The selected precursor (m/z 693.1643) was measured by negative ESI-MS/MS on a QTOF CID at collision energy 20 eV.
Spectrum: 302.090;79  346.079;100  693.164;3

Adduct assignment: [2M-H]-
Q: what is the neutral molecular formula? C14H21NO5S2
Peak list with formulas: 346.079 C14H20NO5S2-, 302.090 C13H20NO3S2-
Which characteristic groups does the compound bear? carboxylic acid; sulfonamide; benzene ring
Predicted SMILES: Cc1cc(C)c(S(=O)(=O)NCCS(C)=O)c(C)c1CC(=O)O
